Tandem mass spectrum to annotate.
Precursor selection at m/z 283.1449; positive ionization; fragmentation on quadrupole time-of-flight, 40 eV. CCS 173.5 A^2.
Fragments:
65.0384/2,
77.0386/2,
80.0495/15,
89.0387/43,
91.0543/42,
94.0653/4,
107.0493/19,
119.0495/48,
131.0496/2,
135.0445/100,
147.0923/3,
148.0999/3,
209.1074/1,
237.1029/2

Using [M+H]+, the arithmetic 283.1449 - 1.0073 gives 282.1376 Da for M.
10 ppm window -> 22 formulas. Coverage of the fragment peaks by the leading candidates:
C14H19FN2O3 -1.2 ppm, 99%
C17H18N2O2 +2.8 ppm, 100%
C15H23O3P -3.0 ppm, 90%
C14H22N2O2S -9.1 ppm, 99%
Coverage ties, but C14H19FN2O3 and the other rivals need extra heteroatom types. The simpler C17H18N2O2 is right (+2.8 ppm; RDBE 10).
Key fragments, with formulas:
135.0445 C8H7O2+, loss of C9H12N2
119.0495 C8H7O+, loss of C9H12N2O
107.0493 C7H7O+, loss of C10H12N2O
94.0653 C6H8N+, loss of C11H11NO2
91.0543 C7H7+, loss of C10H12N2O2; benzyl/tropylium
89.0387 C7H5+, loss of C10H14N2O2
80.0495 C5H6N+, loss of C12H13NO2
Candidate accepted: O=C(c1cccc(CO)c1)N1CCCC1c1ccncc1, C17H18N2O2.
Be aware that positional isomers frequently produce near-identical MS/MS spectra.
